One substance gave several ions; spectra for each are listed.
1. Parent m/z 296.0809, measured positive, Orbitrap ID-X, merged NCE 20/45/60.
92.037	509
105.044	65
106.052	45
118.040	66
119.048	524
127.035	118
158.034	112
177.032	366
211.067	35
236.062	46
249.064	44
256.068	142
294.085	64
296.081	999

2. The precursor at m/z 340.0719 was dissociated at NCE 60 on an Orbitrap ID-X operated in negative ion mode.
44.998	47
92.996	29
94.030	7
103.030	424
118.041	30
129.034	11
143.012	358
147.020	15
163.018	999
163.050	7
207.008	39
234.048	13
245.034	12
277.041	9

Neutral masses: 295.0736 from 296.0809 as [M+H]+, 295.0737 from 340.0719 as [M+HCOO]-.
1. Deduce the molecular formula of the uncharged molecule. C14H9F4N3
2. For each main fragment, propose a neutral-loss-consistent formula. from the [M+HCOO]- precursor, 163.018 C7H3F4-; 143.012 C7H2F3-; 118.041 C6H4N3-; 103.030 C6H3N2-
3. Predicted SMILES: N#Cc1ccc(NCc2cc(F)cc(C(F)(F)F)c2)cn1
